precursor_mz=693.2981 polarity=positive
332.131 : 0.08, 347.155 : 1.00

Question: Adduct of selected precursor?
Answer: [2M+H]+
Question: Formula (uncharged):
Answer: C17H22N4O2S
Question: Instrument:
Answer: Bruker timsTOF Pro 2
Question: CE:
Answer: 40 eV
Question: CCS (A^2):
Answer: 243.1
